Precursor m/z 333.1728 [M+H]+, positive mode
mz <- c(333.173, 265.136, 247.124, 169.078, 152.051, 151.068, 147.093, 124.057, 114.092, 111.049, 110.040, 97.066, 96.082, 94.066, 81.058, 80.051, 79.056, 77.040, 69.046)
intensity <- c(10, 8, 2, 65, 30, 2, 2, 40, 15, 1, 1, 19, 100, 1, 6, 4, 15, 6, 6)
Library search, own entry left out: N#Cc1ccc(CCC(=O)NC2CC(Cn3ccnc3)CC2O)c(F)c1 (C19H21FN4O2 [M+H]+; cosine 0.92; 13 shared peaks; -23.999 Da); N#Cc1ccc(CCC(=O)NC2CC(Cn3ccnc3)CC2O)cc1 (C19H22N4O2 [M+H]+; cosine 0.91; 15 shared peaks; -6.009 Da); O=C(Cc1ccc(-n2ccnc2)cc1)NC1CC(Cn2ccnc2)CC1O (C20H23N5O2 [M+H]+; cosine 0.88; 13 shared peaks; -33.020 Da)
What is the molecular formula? C17H21FN4O2
Main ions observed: 169.078 C8H10FN2O+; 124.057 C7H7FN+; 96.082 C6H10N+
Determine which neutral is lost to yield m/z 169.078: C9H12N2O
Connectivity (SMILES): O=C(CCc1cncc(F)c1)NC1CC(Cn2ccnc2)CC1O
Which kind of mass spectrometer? Bruker timsTOF Pro 2
Energy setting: 40 eV
CCS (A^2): 171.6
